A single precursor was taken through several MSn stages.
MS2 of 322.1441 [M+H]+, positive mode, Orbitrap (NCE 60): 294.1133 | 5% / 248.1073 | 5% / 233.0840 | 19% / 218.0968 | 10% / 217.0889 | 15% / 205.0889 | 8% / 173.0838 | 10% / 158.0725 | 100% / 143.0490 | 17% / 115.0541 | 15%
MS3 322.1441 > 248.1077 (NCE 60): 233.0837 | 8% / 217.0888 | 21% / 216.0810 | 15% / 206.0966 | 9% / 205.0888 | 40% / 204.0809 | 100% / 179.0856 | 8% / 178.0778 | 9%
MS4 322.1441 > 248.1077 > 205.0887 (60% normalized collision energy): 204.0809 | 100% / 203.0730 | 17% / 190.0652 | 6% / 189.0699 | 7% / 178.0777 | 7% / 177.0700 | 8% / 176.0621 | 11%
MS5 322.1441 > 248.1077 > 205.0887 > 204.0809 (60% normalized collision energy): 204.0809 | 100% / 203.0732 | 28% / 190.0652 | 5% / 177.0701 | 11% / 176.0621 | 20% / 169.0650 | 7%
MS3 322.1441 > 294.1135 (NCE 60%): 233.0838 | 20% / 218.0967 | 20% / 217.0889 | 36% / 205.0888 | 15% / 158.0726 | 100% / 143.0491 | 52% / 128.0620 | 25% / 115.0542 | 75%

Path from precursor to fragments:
C20H20NO3+ -(C3H6O2)-> C17H14NO+ -(C2H3O)-> C15H11N+ -(H)-> C15H10N+
C20H20NO3+ -(C2H4)-> C18H16NO3+
Which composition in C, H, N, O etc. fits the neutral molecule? C20H19NO3. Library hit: CDC25B-IN-1. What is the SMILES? CCOC(=O)c1cccc(Nc2cc(OC)cc3ccccc23)c1.
